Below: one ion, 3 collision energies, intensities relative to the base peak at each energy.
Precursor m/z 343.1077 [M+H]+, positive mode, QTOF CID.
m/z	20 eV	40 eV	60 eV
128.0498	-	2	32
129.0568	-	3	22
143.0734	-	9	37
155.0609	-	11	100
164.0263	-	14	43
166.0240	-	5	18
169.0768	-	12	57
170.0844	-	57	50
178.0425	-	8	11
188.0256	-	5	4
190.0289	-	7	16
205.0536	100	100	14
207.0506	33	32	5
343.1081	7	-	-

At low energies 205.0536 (C11H10ClN2+) dominates the spectrum; 155.0609 (C10H7N2+) does so at high energies.
fragments: 205.0536 C11H10ClN2+, 170.0844 C11H10N2+, 169.0768 C11H9N2+, 155.0609 C10H7N2+
formula: C16H15ClN6O
smiles: C(NC(=O)c1nccnc1N)(c1ccc(Cl)cc1)c1ccn(C)n1
name: 3-amino-N-[(4-chlorophenyl)(1-methyl-1H-pyrazol-3-yl)methyl]pyrazine-2-carboxamide
